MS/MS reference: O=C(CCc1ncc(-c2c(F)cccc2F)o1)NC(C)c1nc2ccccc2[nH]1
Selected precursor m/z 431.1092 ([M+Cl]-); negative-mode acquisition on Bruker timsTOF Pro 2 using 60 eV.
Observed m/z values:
{117.0471, 50%}, {122.0415, 5%}, {143.0606, 65%} <C9H7N2->, {160.0569, 11%} <C10H7FN->, {160.0881, 100%} <C9H10N3->, {169.0503, 7%}, {173.0273, 22%}, {183.0551, 9%} <C11H7N2O->, {188.0458, 5%}, {188.0559, 22%}, {203.0249, 19%}, {203.0320, 6%}
Ion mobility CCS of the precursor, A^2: 196.8
